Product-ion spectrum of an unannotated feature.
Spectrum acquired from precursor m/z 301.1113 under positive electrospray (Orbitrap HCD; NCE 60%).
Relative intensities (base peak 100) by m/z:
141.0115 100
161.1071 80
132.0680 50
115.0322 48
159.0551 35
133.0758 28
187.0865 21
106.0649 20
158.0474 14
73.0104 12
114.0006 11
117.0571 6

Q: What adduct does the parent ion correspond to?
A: [M+H]+
Q: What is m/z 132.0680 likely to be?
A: C8H8N2+
Q: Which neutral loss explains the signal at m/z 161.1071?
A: C5H4N2OS
Q: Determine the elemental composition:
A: C15H16N4OS
Q: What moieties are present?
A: urea; benzene ring; indole; thiazole
Q: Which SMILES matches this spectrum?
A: CCn1cc(NC(=O)Nc2nc(C)cs2)c2ccccc21
